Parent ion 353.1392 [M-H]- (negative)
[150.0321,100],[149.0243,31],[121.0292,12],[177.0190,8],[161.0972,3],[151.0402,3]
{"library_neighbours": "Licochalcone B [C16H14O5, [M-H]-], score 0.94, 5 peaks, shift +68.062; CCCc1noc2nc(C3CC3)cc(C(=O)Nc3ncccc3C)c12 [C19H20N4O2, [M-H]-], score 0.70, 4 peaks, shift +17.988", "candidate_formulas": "C19H24F2O2S (-0.1 ppm), C21H22O5 (-0.7 ppm), C14H19FN6O4 (+3.7 ppm); 34 CHNOPSFCl formulas within 5 ppm", "formula": "C21H22O5", "class": "Linear 1,3-diarylpropanoids / Chalcones and dihydrochalcones", "np_class": "Shikimates and Phenylpropanoids / Flavonoids", "name": "Licochalcone D", "smiles": "COc1c(C=CC(=O)c2ccc(O)c(CC=C(C)C)c2)ccc(O)c1O", "instrument": "Orbitrap ID-X", "collision_energy": "60% (normalized)"}
